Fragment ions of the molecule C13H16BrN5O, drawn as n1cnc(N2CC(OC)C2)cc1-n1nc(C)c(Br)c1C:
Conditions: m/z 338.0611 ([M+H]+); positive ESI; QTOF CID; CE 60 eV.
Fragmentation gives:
ABUNDANT (over 30%): 78.034 [C5H4N+] / 79.030 [C4H3N2+] / 95.061 [C5H7N2+] / 107.048 / 132.056 [C7H6N3+] / 133.064 / 134.072 [C7H8N3+] / 144.057 [C8H6N3+] / 145.066 / 146.072 [C8H8N3+] / 173.086 / 174.988 [C5H8BrN2+] / 186.078 [C9H8N5+] / 186.988 / 200.094 [C10H10N5+] / 280.020 [C10H11BrN5+]
Collision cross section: 172.6
